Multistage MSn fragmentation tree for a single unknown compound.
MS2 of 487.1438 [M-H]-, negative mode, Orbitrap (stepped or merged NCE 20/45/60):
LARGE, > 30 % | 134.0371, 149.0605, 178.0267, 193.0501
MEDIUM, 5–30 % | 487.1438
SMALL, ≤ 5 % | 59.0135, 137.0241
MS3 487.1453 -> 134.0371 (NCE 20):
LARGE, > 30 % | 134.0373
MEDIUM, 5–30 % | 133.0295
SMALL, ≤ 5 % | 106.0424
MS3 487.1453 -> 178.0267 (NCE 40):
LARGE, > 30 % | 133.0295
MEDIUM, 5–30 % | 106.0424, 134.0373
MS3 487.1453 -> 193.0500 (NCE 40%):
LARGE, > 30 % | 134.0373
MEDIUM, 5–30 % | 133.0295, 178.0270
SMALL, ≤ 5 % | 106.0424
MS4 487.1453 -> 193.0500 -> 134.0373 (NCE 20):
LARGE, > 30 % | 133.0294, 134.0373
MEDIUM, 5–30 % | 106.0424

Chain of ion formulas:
C21H27O13- -(C13H21O11)-> C8H6O2-
C21H27O13- -(C12H21O9)-> C9H6O4-
C21H27O13- -(C11H18O9)-> C10H9O4- -(C2H3O2)-> C8H6O2-
Molecular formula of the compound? C21H28O13. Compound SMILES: C1(O)C(CO)OC(Oc2ccc(C=CC(=O)O)cc2OC)C(OC2OCC(O)(CO)C2O)C1O.
